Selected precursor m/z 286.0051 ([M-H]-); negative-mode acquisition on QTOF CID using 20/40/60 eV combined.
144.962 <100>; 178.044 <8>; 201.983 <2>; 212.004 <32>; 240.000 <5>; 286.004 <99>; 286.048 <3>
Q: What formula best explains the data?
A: C12H11Cl2NO3
Q: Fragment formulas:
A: 240.000 C11H8Cl2NO-, 212.004 C10H8Cl2N-, 178.044 C10H9ClN-, 144.962 C6H3Cl2-
Q: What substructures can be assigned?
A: carboxylic acid, amide, benzene ring, aryl chloride
Q: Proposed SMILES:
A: O=C(O)CN(C(=O)c1cccc(Cl)c1Cl)C1CC1
